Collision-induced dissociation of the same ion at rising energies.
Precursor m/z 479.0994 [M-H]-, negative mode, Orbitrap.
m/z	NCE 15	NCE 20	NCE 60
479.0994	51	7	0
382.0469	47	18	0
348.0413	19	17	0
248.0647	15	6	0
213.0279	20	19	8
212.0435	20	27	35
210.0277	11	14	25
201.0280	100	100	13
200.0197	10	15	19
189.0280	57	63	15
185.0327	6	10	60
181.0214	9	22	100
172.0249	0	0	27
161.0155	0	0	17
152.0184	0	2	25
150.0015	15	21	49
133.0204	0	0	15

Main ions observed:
248.0647 C9H9F3N3O2-; 213.0279 C9H4F3N2O-; 212.0435 C9H5F3N3-; 201.0280 C8H4F3N2O-; 189.0280 C7H4F3N2O-; 185.0327 C8H4F3N2-; 150.0015 C7H4NOS-
Which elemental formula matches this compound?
C21H19F3N4O4S
Compound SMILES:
C(CNC(=O)c1ccccc1SCc1cc(C)no1)Nc1ccc(C(F)(F)F)cc1[N+](=O)[O-]
